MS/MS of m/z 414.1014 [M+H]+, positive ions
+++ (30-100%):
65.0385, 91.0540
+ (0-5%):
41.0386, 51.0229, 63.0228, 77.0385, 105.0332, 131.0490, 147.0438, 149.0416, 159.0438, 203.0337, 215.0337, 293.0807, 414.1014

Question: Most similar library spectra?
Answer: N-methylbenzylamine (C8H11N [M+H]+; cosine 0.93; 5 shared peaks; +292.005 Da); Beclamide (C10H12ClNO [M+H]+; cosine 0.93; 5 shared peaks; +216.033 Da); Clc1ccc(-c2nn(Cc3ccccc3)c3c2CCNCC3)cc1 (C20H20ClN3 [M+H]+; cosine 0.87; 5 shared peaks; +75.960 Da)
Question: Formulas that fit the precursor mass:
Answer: C13H18ClF6N3O3 (+0.1 ppm), C11H24ClNO13 (+1.2 ppm), C21H19NO6S (+2.0 ppm), C9H19F4N7O3S2 (+3.5 ppm); 109 CHNOPSFCl formulas within 5 ppm
Question: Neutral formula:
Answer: C21H19NO6S
Question: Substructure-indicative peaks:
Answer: 91.0540 = benzyl/tropylium
Question: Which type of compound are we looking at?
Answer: Organic acids and derivatives > Carboxylic acids and derivatives
Question: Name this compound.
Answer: EiM07-29661
Question: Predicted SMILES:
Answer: O=C(Cc1cc(=O)oc2cc(O)ccc12)NC(CSCc1ccccc1)C(=O)O
Question: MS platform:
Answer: Orbitrap ID-X, MSn scans merged into one pseudo-MS2
Question: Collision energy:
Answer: merged NCE 20/30/40/60
